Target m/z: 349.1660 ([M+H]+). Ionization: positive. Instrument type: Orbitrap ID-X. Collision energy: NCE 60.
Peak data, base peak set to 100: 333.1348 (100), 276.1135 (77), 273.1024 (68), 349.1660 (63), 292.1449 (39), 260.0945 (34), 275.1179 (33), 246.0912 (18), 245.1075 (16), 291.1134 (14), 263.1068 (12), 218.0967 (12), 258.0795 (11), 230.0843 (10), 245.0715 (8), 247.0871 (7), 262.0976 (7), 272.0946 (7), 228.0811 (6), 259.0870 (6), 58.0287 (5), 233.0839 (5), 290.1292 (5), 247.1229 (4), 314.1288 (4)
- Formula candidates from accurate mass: C20H20N4O2 (+0.3 ppm), C13H25F4N2O2P (-0.7 ppm), C14H26Cl2N6 (-2.5 ppm), C15H21ClN8 (+2.7 ppm), C17H21FN4O3 (-3.0 ppm); 32 CHNOPSFCl formulas within 5 ppm
- Which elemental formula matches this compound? C20H20N4O2
- Fragment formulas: 333.1348 C19H17N4O2+, 276.1135 C17H14N3O+, 273.1024 C18H13N2O+
- What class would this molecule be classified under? Organoheterocyclic compounds > Pyridines and derivatives > Bipyridines and oligopyridines
- Which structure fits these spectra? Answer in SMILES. CCc1c(-c2ccc(C(=O)NC)nc2)cnc(N)c1-c1ccc(O)cc1
